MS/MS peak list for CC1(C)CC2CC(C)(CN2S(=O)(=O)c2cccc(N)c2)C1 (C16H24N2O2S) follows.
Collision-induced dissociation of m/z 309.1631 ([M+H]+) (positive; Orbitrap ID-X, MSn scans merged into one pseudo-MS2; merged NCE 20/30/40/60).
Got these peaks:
strong (>30%): 65.0385 81.0697 92.0493 95.0853 110.0598 137.1324 156.0112 185.0379 309.1633
medium (5-30%): 55.0541 67.0541 82.0648
